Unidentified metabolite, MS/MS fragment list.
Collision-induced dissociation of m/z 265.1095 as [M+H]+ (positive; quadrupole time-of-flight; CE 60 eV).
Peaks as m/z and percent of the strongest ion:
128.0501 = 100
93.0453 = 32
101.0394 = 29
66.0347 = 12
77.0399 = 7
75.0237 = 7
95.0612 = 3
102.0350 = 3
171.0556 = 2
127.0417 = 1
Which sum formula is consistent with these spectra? C15H12N4O
Identify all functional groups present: amide; benzene ring; pyridine
Best-matching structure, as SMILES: Cc1cnc(C(=O)Nc2ccc3ccccc3n2)cn1
